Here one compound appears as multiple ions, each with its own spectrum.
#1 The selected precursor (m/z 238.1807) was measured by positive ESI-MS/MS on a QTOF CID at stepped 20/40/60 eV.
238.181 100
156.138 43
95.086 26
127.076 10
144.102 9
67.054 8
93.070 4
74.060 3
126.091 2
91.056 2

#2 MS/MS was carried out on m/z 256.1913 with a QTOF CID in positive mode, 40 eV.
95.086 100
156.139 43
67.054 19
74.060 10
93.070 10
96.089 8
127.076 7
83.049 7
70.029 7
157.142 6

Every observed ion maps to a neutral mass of 255.1840 from 238.1807 as [M+H-H2O]+, 255.1840 from 256.1913 as [M+H]+.
Q: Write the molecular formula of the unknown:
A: C14H25NO3
Q: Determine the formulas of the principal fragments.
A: from the [M+H-H2O]+ precursor, 156.138 C9H18NO+, 144.102 C7H14NO2+, 127.076 C7H11O2+, 95.086 C7H11+, 67.054 C5H7+
Q: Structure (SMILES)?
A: CCC(O)CC(=O)N1CCOC2(CCCCC2)C1
